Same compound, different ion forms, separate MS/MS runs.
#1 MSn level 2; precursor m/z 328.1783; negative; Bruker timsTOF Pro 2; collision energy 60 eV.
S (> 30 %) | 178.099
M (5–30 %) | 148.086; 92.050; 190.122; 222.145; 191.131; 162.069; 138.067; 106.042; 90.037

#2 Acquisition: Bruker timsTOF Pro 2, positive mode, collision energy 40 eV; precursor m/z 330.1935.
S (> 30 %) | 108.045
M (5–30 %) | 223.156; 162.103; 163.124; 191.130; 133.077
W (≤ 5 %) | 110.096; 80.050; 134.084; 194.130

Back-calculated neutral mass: 329.1856 from 328.1783 as [M-H]-; 329.1862 from 330.1935 as [M+H]+.
1. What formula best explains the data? C17H23N5O2
2. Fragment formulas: from the [M-H]- precursor, 191.131 C10H15N4-; 190.122 C12H16NO-; 178.099 C9H12N3O-; 162.069 C8H8N3O-; 92.050 C6H6N-
3. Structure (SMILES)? COCc1n[nH]c(C2CN(C(=O)c3cc[nH]c3C)CC2C2CC2)n1
